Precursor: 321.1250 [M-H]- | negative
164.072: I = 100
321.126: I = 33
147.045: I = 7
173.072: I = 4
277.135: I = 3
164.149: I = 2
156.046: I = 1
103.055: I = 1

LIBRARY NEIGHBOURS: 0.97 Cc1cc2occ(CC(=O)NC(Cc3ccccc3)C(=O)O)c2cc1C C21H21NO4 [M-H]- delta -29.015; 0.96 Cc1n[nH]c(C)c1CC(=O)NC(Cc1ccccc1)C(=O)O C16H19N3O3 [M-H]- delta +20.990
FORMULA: C19H18N2O3
FRAGMENTS: 173.072 C10H9N2O-, 164.072 C9H10NO2-, 147.045 C9H7O2-
CLASS: Carboxylic acids and derivatives
GROUPS: carboxylic acid, amide, benzene ring, indole
SMILES: O=C(Cc1c[nH]c2ccccc12)NC(Cc1ccccc1)C(=O)O
NAME: indole-3-acetyl-phenylalanine
INSTRUMENT: Bruker timsTOF Pro 2
COLLISION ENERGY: 20 eV
CCS: 179.6
